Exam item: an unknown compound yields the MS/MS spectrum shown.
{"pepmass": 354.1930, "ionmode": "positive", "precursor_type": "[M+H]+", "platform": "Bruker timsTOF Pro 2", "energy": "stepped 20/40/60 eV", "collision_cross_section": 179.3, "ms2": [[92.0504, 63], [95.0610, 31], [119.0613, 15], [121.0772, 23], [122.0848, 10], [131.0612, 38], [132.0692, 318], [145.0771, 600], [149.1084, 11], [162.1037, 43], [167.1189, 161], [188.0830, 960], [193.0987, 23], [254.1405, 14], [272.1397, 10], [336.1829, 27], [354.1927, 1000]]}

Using [M+H]+, the arithmetic 354.1930 - 1.0073 gives 353.1857 Da for M.
35 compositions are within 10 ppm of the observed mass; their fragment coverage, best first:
C19H23N5O2 +1.6 ppm, 100%
C16H24FN5O3 -1.7 ppm, 99%
C17H28N3O3P -3.1 ppm, 99%
C14H24ClN9 +4.0 ppm, 98%
C16H27N5O2S -8.0 ppm, 98%
The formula C19H23N5O2 best accounts for the observed fragments, at +1.6 ppm and RDBE 11.
Major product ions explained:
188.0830 C10H10N3O+, loss of C9H14N2O
167.1189 C9H15N2O+, loss of C10H9N3O
162.1037 C9H12N3+, loss of C10H12N2O2
145.0771 C9H9N2+, loss of C10H15N3O2
132.0692 C8H8N2+, loss of C11H16N3O2
131.0612 C8H7N2+, loss of C11H17N3O2
92.0504 C6H6N+, loss of C13H18N4O2
Annotated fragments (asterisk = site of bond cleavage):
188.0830 *C(=O)NCCc1nc2ccccc2[nH]1
167.1189 *C1CCCOC1c1ccnn1C
162.1037 *NCCc1nc2ccccc2[nH]1
145.0771 *CCc1nc2ccccc2[nH]1
The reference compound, Cn1nccc1C1OCCCC1C(=O)NCCc1nc2ccccc2[nH]1, has the formula C19H23N5O2.
